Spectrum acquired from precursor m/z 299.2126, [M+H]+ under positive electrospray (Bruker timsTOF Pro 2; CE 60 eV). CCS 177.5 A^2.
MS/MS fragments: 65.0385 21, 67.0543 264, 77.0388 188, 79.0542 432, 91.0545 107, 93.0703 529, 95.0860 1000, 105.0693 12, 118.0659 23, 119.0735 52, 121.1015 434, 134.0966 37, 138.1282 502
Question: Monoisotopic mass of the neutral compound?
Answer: 298.2045
Question: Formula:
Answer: C19H26N2O
Question: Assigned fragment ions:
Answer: 138.1282 C9H16N+; 121.1015 C9H13+; 95.0860 C7H11+; 93.0703 C7H9+; 91.0545 C7H7+; 79.0542 C6H7+; 77.0388 C6H5+; 67.0543 C5H7+
Question: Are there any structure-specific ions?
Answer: 91.0545 = benzyl/tropylium; 77.0388 = phenyl
Question: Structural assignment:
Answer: Cc1cccc2c1CCN2C(=O)C1CCC2CCCCC2N1
